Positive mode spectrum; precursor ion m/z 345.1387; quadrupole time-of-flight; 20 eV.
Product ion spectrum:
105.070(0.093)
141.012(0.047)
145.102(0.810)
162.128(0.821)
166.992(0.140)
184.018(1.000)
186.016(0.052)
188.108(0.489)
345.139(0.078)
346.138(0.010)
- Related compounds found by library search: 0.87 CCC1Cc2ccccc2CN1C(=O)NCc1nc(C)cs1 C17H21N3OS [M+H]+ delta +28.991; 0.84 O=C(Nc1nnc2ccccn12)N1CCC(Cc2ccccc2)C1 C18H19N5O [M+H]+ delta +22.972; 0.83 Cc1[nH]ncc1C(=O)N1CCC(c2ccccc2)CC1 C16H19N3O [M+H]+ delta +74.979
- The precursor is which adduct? [M+H]+
- What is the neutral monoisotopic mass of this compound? 344.1307
- What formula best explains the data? C17H20N4O2S
- What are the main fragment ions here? 188.108 C12H14NO+, 166.992 C6H3N2O2S+, 162.128 C11H16N+, 145.102 C11H13+, 141.012 C5H5N2OS+, 105.070 C8H9+
- SMILES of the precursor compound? CCC1Cc2ccccc2CN1C(=O)NCc1nc(C(N)=O)cs1
- Name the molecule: N-[(4-carbamoyl-1,3-thiazol-2-yl)methyl]-3-ethyl-1,2,3,4-tetrahydroisoquinoline-2-carboxamide
